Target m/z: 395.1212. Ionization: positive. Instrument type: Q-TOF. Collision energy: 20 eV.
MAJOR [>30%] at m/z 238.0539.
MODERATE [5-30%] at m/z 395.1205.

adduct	[M+H]+
formula	C17H22N4O3S2
groups	amide, aniline nitrogen, sulfonamide, benzene ring
smiles	Cc1cc(N2CCCS2(=O)=O)ccc1C(=O)Nc1nnc(C(C)(C)C)s1
